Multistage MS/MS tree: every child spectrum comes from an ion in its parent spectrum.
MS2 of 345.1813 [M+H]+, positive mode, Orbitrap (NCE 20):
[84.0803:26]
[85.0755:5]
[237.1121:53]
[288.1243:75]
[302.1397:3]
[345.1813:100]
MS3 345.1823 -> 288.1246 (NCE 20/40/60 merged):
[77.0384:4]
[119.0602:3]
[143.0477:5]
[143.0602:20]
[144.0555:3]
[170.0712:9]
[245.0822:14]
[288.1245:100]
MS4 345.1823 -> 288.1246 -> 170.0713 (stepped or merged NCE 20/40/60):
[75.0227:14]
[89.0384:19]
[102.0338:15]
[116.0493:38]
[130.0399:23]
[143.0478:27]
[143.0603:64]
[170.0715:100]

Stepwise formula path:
C20H21N6+ -(C3H7N)-> C17H14N5+
From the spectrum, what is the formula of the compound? C20H20N6. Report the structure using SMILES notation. CN1CCN(c2nc3ccccc3c3nc(-c4ccccc4)nn23)CC1.
